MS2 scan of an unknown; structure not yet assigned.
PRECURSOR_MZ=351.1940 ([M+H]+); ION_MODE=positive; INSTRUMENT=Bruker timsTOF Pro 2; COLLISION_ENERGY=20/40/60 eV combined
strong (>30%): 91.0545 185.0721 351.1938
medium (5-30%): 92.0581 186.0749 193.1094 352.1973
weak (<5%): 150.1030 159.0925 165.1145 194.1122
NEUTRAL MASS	350.1855
PRECURSOR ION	C19H23N6O+
FORMULA	C19H22N6O
RDBE	12
SMILES	Cc1nc(C2CCCCN2C(=O)c2cnn(Cc3ccccc3)c2)n[nH]1
